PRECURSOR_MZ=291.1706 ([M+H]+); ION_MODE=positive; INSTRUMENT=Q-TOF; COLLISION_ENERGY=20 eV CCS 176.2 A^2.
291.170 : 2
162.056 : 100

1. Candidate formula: C16H22N2O3
2. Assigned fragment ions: 162.056 C9H8NO2+
3. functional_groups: secondary amine, benzene ring
4. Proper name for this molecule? 6-({[(5,5-dimethyloxolan-2-yl)methyl]amino}methyl)-3-methyl-2,3-dihydro-1,3-benzoxazol-2-one
5. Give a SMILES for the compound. Cn1c(=O)oc2cc(CNCC3CCC(C)(C)O3)ccc21
